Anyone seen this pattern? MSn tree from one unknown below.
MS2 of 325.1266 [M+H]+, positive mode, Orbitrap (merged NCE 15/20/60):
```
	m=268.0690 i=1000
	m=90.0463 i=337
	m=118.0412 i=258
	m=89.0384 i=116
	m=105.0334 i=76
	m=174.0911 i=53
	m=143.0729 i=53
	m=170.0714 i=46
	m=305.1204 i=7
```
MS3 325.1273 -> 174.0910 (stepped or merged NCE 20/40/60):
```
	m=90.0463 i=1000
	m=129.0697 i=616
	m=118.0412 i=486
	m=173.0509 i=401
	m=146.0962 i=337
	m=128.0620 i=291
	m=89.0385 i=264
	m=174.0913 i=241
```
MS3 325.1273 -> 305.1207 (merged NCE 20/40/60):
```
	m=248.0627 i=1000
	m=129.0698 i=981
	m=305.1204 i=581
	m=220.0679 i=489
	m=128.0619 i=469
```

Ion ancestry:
C15H16F3N4O+ -(C4H4F3N3)-> C11H12NO+
C15H16F3N4O+ -(FH)-> C15H15F2N4O+
Q: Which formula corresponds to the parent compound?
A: C15H15F3N4O
Q: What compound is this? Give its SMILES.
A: c1(C(F)(F)F)nn(Cc2ccc(C(=O)NC3CC3)cc2)cc1N
